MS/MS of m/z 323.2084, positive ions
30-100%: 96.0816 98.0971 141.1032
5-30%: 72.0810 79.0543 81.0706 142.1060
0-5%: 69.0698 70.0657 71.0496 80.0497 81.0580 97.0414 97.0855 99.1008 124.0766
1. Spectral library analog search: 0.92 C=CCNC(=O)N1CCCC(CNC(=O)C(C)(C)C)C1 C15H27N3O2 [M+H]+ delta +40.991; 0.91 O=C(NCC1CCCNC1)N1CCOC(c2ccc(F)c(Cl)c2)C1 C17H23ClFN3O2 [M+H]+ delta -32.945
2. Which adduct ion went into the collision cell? [M+H]+
3. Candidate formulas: C13H27FN4O4 (-1.6 ppm), C16H26N4O3 (+2.0 ppm), C16H26F4N2 (-6.5 ppm), C16H29ClF2N2 (+7.4 ppm), C14H25F3N4O (+9.6 ppm); 17 CHNOPSFCl formulas within 10 ppm
4. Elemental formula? C16H26N4O3
5. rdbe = 6
6. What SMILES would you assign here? Cc1noc(C)c1NC(=O)N1CCCC(CNC(=O)C(C)C)C1
7. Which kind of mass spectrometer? Bruker timsTOF Pro 2
8. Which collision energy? 60 eV
9. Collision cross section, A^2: 179.8
